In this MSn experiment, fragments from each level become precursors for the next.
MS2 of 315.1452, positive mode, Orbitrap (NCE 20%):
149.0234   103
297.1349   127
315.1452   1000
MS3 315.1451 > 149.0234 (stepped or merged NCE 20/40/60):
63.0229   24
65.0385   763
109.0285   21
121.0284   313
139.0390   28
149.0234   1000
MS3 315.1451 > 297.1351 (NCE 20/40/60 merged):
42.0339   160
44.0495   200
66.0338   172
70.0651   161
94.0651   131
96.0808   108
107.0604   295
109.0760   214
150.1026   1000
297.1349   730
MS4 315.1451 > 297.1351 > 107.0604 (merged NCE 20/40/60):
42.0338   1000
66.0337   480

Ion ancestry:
C16H19N4O3+ -(C8H14N4)-> C8H5O3+
C16H19N4O3+ -(H2O)-> C16H17N4O2+ -(C10H10N2O2)-> C6H7N2+
- Selected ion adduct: [M+H]+
- what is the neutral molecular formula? C16H18N4O3
- SMILES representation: Cc1cc(N(C)C)nc(CNC(=O)c2ccc3c(c2)OCO3)n1
